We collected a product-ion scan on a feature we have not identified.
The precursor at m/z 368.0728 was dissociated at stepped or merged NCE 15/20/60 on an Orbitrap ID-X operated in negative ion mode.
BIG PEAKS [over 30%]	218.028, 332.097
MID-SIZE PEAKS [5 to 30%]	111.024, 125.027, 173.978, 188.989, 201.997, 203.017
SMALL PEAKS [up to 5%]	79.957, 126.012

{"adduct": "[M+Cl]-", "formula": "C14H20FNO5S", "smiles": "CCOc1ccc(S(=O)(=O)NCC2(O)CCOCC2)cc1F"}
